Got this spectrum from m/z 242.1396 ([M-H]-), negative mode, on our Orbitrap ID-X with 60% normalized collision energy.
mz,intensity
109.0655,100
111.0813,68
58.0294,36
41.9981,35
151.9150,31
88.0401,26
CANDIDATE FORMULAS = C12H21NO4 (-0.7 ppm), C13H22FNS (+4.8 ppm)
FORMULA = C12H21NO4
PRECURSOR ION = C12H20NO4-
CLASS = Fatty acids and conjugates
SMILES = CC(=O)NC(C)C(=O)CCCCC(C)C(=O)O
NAME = 8-acetamido-2-methyl-7-oxononanoic acid
